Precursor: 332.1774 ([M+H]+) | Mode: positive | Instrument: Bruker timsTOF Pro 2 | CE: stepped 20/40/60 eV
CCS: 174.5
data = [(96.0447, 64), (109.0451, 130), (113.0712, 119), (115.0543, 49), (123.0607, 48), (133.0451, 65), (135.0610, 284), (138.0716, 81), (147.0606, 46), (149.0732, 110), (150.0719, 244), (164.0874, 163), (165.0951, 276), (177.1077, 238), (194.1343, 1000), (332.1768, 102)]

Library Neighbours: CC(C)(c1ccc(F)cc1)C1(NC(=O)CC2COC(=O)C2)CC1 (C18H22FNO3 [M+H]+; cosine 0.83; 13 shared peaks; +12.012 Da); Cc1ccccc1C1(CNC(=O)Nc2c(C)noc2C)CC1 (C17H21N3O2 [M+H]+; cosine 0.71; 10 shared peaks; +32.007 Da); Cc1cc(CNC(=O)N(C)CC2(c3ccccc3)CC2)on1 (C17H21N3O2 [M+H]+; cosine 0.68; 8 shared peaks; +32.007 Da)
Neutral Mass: 331.1696
Formula: C18H22FN3O2
Fragments: 194.1343 C12H17FN+, 177.1077 C12H14F+, 165.0951 C10H12FN+, 164.0874 C10H11FN+, 135.0610 C9H8F+
Diagnostic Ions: 109.0451 = fluorobenzyl
Smiles: Cc1noc(C)c1NC(=O)NC1(C(C)(C)c2ccc(F)cc2)CC1
